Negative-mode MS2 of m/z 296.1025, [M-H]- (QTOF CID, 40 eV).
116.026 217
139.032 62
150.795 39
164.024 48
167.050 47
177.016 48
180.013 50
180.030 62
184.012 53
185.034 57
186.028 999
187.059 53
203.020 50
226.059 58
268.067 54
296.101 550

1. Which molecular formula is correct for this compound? C14H14F3N3O
2. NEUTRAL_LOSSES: C2H4 (ethylene) to 268.067
3. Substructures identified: nitrile; pyridine; trifluoromethyl
4. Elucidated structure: N#Cc1ccc(C(F)(F)F)nc1NC1CCOC1C1CC1
